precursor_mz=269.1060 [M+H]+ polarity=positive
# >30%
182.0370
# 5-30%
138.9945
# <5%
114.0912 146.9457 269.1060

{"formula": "C13H17ClN2O2", "class": "Benzoic acids and derivatives", "smiles": "C(CNC(=O)c1ccc(Cl)cc1)N1CCOCC1", "name": "moclobemide", "instrument": "Orbitrap ID-X", "collision_energy": "NCE 30"}
